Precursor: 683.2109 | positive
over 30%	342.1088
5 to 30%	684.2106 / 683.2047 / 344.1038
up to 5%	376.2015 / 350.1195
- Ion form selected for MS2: [2M+H]+
- State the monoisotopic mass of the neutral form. 341.1010
- Which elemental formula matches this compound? C15H17F2N3O2S
- Which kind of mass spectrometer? Bruker timsTOF Pro 2
- CE: 20 eV
- Collision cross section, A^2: 256.1
